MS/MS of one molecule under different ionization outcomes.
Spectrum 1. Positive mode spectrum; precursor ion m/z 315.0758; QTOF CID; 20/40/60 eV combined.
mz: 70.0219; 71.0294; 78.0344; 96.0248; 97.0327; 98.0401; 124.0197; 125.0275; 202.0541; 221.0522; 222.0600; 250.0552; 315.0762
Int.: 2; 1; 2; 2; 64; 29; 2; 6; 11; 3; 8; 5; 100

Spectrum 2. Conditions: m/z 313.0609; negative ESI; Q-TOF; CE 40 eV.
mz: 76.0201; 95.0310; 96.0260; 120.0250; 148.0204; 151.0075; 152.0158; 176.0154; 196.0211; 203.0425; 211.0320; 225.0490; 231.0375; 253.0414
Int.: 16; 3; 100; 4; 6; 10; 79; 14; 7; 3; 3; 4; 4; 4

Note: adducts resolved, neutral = 314.0685 from 315.0758 as [M+H]+, 314.0682 from 313.0609 as [M-H]-.
Q: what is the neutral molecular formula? C14H10F4N2O2. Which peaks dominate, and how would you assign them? from the [M+H]+ precursor, 222.0600 C11H8F2N2O+; 202.0541 C11H7FN2O+; 125.0275 C6H4FNO+; 98.0401 C5H5FN+; 97.0327 C5H4FN+. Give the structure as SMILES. O=C(Nc1ccc(F)cc1OCC(F)F)c1ccncc1F.
